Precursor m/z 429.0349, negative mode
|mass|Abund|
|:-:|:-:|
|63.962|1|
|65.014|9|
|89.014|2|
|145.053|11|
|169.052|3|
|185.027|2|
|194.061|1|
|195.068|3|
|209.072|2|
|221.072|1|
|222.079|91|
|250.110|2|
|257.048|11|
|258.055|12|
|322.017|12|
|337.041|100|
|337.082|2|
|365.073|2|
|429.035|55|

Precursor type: [M-H]-. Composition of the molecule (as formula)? C17H19ClN2O5S2. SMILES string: COc1ccc(S(=O)(=O)Nc2ccc(Cl)c(N3CCCS3(=O)=O)c2)cc1C. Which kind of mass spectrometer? Orbitrap ID-X. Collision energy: stepped or merged NCE 20/45/60.
